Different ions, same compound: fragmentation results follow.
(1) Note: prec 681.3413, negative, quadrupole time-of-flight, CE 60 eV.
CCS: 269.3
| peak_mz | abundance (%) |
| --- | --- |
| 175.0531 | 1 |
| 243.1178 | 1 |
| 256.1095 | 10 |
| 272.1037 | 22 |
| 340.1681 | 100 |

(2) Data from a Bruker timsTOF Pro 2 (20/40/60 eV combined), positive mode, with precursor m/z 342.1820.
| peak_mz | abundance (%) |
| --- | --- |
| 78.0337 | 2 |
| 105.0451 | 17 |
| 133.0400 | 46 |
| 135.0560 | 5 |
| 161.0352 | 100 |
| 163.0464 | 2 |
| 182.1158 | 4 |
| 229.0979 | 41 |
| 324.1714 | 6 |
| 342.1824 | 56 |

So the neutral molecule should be 341.1743 from 681.3413 as [2M-H]-; 341.1747 from 342.1820 as [M+H]+.
{"formula": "C19H23N3O3", "fragments": "from the [2M-H]- precursor, 340.1681 C19H22N3O3-; 272.1037 C14H14N3O3-; 256.1095 C14H14N3O2-", "smiles": "O=C(c1ccc2c(c1)[nH]c(=O)n2C1CCCC1)N1CC(O)(C2CC2)C1", "name": "1-cyclopentyl-5-(3-cyclopropyl-3-hydroxyazetidine-1-carbonyl)-2,3-dihydro-1H-1,3-benzodiazol-2-one"}
